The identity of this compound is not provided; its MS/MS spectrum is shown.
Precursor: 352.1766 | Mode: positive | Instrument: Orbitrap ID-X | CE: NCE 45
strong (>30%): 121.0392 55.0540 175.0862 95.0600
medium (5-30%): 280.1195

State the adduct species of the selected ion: [M+H]+
What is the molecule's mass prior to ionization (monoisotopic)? 351.1695
Which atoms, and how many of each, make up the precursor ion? C19H22N5O2+
Which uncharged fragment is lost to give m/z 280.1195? C4H8O
What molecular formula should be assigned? C19H21N5O2
Please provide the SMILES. Cc1ccc(-c2[nH]nc(NC(=O)c3ccc(NCC4CC4)nc3)c2C)o1
